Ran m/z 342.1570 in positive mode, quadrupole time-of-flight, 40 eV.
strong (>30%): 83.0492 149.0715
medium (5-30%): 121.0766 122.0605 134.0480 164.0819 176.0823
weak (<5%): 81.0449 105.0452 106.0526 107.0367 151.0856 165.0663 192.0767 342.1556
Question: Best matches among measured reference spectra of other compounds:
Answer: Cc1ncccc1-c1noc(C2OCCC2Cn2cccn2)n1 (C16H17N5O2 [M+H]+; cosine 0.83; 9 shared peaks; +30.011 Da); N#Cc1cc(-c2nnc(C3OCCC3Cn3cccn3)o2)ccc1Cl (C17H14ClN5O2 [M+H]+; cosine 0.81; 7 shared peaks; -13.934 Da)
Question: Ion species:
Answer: [M+H]+
Question: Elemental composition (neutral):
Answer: C17H19N5O3
Question: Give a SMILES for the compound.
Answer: COc1cc(-c2noc(C3OCCC3Cn3cccn3)n2)cnc1C
